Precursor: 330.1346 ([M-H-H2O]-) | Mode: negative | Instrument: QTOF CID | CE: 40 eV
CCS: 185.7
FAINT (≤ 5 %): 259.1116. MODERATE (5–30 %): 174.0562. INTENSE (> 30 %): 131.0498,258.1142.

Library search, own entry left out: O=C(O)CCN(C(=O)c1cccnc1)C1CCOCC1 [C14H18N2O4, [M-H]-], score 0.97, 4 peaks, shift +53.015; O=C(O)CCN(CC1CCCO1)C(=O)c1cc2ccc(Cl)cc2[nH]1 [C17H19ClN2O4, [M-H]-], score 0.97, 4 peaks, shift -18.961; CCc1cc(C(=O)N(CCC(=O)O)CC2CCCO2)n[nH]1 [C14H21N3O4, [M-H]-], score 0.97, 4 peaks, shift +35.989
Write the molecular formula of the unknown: C19H19N5O2
Compute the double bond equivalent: 13
Functional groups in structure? amide, lactam, nitrile, benzene ring, pyrazole
2D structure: N#CCC1(CN2C(=O)CCc3cc(NC(=O)c4cn[nH]c4)ccc32)CC1
So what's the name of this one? N-(1-{[1-(cyanomethyl)cyclopropyl]methyl}-2-oxo-1,2,3,4-tetrahydroquinolin-6-yl)-1H-pyrazole-4-carboxamide
